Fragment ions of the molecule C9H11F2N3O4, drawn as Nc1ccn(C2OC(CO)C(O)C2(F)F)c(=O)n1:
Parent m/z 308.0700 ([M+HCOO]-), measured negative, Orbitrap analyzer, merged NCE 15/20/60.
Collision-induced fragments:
262.064	999	C9H10F2N3O4-
110.035	555	C4H4N3O-
44.998	313
109.020	288
219.058	267	C8H9F2N2O3-
242.058	145	C9H9FN3O4-
222.051	99	C9H8N3O4-
41.998	95	CNO-
